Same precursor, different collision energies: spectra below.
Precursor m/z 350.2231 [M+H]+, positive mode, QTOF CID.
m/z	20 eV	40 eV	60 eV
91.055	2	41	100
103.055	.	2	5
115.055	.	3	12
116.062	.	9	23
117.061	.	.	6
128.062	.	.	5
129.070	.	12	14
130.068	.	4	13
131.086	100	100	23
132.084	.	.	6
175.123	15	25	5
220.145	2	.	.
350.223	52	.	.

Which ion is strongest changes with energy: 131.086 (C10H11+) at the low end, 91.055 (C7H7+) at the high end.
Q: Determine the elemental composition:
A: C22H27N3O
Q: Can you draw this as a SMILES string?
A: C(=O)(CN1CCC(Cc2ccncc2)C1)NC(c1ccccc1)C1CC1
